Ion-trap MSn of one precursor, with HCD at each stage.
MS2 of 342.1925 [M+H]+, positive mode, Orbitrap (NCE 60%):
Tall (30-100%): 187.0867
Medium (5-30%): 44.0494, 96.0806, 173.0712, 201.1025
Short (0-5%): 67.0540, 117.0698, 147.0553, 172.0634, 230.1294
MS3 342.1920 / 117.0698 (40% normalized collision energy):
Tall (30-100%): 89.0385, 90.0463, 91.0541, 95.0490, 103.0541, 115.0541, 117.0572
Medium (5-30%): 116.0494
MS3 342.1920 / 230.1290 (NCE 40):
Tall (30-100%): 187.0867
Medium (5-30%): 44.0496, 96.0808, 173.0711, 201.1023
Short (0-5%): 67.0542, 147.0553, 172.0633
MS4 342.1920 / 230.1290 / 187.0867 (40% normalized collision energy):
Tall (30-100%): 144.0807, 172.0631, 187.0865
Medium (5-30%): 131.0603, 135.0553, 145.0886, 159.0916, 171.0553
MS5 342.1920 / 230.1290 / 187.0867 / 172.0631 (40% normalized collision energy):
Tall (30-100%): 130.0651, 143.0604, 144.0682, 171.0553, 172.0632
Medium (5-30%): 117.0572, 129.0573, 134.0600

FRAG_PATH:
C18H24N5O2+, minus C5H8N2O gives C13H16N3O+, minus C2H5N gives C11H11N2O+, minus CH3 gives C10H8N2O+
Formula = C18H23N5O2
Smiles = CC(C)c1noc(CN2CCC(n3c(=O)[nH]c4ccccc43)CC2)n1
